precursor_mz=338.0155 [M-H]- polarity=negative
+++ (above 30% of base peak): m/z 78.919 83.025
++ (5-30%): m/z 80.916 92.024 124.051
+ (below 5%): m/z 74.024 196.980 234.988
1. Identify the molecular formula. C13H14BrN3O3
2. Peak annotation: 124.051 C5H6N3O-; 92.024 C4H2N3-; 83.025 C3H3N2O-; 78.919 Br-
3. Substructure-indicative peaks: 78.919 = bromide; 74.024 = glycinate
4. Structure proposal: Cc1nonc1CN(CC(=O)O)Cc1cccc(Br)c1
5. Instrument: Bruker timsTOF Pro 2
6. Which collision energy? 40 eV
7. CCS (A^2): 171.1
